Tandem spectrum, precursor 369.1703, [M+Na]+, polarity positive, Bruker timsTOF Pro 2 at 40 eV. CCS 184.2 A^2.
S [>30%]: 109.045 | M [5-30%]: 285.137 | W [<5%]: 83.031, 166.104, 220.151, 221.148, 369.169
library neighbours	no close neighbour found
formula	C18H23FN4O2
fragments	285.137 C15H19FN2NaO+, 109.045 C7H6F+
diagnostic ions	109.045 = fluorobenzyl
groups	urea; benzene ring; aryl fluoride
smiles	Cc1nc(C(CC)NC(=O)N(Cc2ccccc2F)C2CCC2)no1
